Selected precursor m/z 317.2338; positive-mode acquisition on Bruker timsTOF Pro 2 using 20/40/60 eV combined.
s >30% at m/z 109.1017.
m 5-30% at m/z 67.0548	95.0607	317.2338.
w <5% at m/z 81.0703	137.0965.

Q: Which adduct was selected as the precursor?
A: [M+H]+
Q: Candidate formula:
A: C18H28N4O
Q: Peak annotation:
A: 109.1017 C8H13+, 95.0607 C5H7N2+, 67.0548 C5H7+
Q: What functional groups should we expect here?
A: amide; tertiary amine; piperazine; pyrazole
Q: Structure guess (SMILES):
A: Cn1nccc1CN1CCN(C(=O)C2(C)CC3CCC2C3)CC1
Q: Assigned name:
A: 1-[(1-methyl-1H-pyrazol-5-yl)methyl]-4-{2-methylbicyclo[2.2.1]heptane-2-carbonyl}piperazine
